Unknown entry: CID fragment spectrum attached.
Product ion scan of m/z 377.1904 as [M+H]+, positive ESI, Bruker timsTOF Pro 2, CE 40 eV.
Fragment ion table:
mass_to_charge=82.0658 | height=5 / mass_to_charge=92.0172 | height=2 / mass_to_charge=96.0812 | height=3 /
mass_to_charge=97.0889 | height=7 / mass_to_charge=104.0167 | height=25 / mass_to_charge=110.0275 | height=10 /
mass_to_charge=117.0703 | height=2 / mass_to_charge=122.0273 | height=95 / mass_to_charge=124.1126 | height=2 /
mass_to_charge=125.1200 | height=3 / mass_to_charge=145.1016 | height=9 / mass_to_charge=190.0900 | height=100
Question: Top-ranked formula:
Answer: C20H28N2O3S
Question: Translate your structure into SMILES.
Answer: O=C(NC1CCc2ccccc2CC1)N1CCC2(CCC2)S(=O)(=O)CC1
